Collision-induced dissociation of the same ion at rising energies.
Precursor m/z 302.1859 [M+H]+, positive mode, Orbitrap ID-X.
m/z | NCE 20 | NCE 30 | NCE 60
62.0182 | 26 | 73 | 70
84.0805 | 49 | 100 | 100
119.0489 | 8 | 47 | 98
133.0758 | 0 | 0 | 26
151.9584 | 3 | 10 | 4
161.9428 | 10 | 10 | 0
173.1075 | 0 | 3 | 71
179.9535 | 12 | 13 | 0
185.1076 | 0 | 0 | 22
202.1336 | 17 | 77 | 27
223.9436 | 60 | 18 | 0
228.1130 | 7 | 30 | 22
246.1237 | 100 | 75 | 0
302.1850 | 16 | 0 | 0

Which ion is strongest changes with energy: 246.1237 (C13H16N3O2+) at the low end, 84.0805 (C5H10N+) at the high end.
Which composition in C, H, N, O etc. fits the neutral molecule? C17H23N3O2
Annotation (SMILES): C1N(C(=O)CN2CCCC2)CCN1C(=O)c1ccc(C)cc1
